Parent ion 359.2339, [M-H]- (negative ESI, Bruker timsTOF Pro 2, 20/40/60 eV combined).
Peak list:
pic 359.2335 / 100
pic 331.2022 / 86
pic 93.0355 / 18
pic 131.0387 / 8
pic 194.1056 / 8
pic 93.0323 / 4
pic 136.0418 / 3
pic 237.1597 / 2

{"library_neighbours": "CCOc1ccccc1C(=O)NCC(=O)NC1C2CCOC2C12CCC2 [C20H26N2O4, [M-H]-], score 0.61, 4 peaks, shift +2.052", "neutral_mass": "360.2413", "formula": "C21H32N2O3", "rdbe": "7", "smiles": "CCOc1ccccc1C(=O)NC(C(=O)NC1CCCCCC1)C(C)C"}
